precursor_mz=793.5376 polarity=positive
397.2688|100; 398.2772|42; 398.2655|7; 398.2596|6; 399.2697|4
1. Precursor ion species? [2M+H]+
2. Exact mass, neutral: 396.2638
3. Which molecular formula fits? C22H32N6O
4. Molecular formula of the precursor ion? C44H65N12O2+
5. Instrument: Bruker timsTOF Pro 2
6. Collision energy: 40 eV
7. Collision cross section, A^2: 286.3
